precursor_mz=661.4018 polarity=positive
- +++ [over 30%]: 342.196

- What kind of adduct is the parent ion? [2M+Na]+
- What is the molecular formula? C18H26FN3O
- Formula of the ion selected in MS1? C36H52F2N6NaO2+
- Instrument: Bruker timsTOF Pro 2
- Collision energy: stepped 20/40/60 eV
- CCS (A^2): 275.8
